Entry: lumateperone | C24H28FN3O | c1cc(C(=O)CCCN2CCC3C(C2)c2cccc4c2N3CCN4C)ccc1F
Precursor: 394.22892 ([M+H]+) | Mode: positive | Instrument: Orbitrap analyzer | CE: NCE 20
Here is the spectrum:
# s, over 30%
165.07127 [C10H10FO+] 394.22959 [C24H29FN3O+]
# m, 5 to 30%
230.16572 [C14H20N3+]
# w, up to 5%
123.02442 [C7H4FO+] 201.13959 208.11383 [C12H15FNO+]
